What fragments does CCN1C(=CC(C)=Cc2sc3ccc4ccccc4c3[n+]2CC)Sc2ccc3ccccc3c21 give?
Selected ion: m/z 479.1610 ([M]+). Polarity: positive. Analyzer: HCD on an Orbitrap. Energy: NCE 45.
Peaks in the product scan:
198.037 Th / 349 = C12H8NS+, 199.045 Th / 65 = C12H9NS+, 212.053 Th / 119 = C13H10NS+, 226.068 Th / 66 = C14H12NS+, 236.052 Th / 65 = C15H10NS+, 237.061 Th / 519 = C15H11NS+, 238.068 Th / 119 = C15H12NS+, 250.068 Th / 112 = C16H12NS+, 252.084 Th / 999 = C16H14NS+, 421.085 Th / 70 = C26H17N2S2+
